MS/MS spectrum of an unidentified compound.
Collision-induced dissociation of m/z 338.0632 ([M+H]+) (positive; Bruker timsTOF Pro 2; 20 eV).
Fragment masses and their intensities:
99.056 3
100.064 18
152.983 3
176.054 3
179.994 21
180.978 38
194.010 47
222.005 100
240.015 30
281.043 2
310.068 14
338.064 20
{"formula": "C14H15N3O3S2", "smiles": "Cc1nc(S(=O)(=O)N2CCNC(=O)C2)c(-c2ccccc2)s1"}
